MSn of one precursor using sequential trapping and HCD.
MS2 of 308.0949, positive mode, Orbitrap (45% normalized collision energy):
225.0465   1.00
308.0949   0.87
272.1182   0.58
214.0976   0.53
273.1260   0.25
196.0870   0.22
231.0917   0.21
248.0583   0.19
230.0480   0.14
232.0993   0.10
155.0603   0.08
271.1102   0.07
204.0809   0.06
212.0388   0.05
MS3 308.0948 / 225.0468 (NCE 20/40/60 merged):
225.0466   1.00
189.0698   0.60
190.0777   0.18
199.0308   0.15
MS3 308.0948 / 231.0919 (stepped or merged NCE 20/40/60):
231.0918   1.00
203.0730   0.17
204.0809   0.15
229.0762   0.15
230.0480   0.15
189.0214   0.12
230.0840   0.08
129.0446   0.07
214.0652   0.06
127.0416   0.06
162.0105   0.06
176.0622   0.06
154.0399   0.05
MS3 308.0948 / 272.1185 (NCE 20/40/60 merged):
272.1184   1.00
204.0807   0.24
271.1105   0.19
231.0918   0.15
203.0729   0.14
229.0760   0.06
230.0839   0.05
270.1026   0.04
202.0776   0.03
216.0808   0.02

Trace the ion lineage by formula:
C18H15ClN3+, minus C3H5N3 gives C15H10Cl+
C18H15ClN3+, minus ClH gives C18H14N3+
Which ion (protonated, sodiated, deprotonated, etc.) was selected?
[M+H]+
Write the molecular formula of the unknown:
C18H14ClN3
Elucidated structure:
Cc1nnc2n1-c1ccccc1C(c1ccc(Cl)cc1)=CC2
